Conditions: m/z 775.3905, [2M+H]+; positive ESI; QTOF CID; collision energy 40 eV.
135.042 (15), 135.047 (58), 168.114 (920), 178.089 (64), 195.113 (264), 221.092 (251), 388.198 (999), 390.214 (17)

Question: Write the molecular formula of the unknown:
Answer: C19H25N5O4
Question: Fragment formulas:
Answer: 388.198 C19H26N5O4+, 195.113 C10H15N2O2+, 168.114 C8H14N3O+
Question: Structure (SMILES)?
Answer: COc1cccc(C(=O)NCCNC(=O)Nc2cnn(CC3CCCO3)c2)c1
